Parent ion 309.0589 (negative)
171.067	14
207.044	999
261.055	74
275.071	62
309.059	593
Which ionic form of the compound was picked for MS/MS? [M-H]-. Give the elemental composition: C13H15ClN4OS. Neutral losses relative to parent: CH4S (methanethiol) to 261.055. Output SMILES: CSC(C)C(=O)Nc1ccc(-c2n[nH]c(C)n2)c(Cl)c1. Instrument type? Bruker timsTOF Pro 2. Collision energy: 20 eV. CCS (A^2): 174.6.
